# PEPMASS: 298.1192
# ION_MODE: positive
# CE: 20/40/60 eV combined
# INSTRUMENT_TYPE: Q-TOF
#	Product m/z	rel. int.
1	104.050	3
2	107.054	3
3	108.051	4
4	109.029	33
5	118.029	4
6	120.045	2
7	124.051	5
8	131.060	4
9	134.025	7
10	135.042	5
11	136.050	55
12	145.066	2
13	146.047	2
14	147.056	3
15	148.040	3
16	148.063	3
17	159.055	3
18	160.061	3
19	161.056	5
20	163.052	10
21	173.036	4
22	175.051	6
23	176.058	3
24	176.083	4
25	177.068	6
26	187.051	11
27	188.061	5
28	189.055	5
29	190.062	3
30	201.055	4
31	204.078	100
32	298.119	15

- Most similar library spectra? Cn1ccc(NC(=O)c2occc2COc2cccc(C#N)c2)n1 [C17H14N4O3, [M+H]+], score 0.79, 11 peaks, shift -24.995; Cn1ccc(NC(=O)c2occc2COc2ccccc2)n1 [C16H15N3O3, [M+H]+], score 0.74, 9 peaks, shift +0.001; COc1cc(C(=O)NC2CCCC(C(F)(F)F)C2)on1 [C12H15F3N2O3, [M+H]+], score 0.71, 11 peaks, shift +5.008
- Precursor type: [M+H]+
- Formula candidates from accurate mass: C16H15N3O3 (+2.0 ppm), C13H22ClF2NS (-3.5 ppm), C8H19N5O5S (+4.2 ppm), C11H21FNO5P (-7.5 ppm); 32 CHNOPSFCl formulas within 10 ppm
- What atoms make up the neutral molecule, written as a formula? C16H15N3O3
- Annotated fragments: 204.078 C10H10N3O2+, 187.051 C10H7N2O2+, 175.051 C9H7N2O2+, 124.051 C5H6N3O+, 109.029 C6H5O2+
- Elucidated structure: c1(COc2ccccc2)ccoc1C(=O)Nc1cnn(C)c1
